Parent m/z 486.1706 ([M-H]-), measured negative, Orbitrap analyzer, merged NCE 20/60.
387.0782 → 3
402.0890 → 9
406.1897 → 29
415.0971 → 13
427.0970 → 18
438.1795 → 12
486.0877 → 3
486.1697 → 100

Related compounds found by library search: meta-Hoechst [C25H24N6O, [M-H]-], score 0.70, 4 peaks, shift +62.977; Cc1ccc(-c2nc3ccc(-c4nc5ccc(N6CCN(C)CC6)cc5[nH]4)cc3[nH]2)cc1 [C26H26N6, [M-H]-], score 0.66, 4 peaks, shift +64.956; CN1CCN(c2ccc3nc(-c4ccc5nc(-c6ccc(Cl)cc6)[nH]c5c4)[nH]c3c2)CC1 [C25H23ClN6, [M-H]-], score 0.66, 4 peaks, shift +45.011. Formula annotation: C25H25N7O2S. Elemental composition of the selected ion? C25H24N7O2S-. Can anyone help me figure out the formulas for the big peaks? 427.0970 C22H15N6O2S-, 415.0971 C21H15N6O2S-, 406.1897 C25H22N6-. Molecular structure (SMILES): CN1CCN(c2ccc3nc(-c4ccc5nc(-c6ccc(S(N)(=O)=O)cc6)[nH]c5c4)[nH]c3c2)CC1.
